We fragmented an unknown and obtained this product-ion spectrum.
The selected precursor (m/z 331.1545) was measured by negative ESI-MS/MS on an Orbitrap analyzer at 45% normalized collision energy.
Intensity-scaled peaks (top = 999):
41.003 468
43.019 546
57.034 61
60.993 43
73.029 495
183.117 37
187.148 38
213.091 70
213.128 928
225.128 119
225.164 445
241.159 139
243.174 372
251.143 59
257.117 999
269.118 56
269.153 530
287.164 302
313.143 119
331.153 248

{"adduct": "[M-H]-", "neutral_mass": "332.1624", "precursor_ion": "C19H23O5-", "fragments": "257.117 C16H17O3-, 213.128 C15H17O-, 43.019 C2H3O-", "formula": "C19H24O5", "np_class": "Terpenoids; Diterpenoids; Gibberellins", "groups": "carboxylic acid; lactone; alcohol", "name": "Gibberellin A4", "smiles": "C=C1CC23CC1CCC2C12CCC(O)C(C)(C(=O)O1)C2C3C(=O)O", "reported_from": "Pisum sativum, Pinus sylvestris and 20 more"}
